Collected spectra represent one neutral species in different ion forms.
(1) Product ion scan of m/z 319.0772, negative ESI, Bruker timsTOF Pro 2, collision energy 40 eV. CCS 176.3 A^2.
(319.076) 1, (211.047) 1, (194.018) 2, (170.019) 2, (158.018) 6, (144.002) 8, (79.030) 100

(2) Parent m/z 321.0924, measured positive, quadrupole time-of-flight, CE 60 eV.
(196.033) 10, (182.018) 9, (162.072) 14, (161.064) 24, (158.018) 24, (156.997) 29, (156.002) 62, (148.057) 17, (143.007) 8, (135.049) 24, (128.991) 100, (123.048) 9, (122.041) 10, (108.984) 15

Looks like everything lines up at 320.0845 from 319.0772 as [M-H]-; 320.0851 from 321.0924 as [M+H]+ neutral.
Question: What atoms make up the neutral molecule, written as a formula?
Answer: C15H14ClFN4O
Question: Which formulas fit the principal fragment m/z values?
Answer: from the [M+H]+ precursor, 161.064 C10H8FN+; 158.018 C7H6ClFN+; 156.002 C7H4ClFN+; 135.049 C8H6FN+; 128.991 C6H3ClF+
Question: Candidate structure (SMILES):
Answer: C1C(NC(=O)c2ccnnc2)CCN1c1ccc(F)c(Cl)c1
